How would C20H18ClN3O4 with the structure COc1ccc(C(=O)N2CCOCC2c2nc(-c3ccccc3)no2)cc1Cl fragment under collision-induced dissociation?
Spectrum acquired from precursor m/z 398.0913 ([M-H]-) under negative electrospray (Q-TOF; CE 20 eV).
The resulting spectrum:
185.0009 999
141.0108 52 C7H6ClO-
111.0005 66 C6H4Cl-
Collision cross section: 193.5
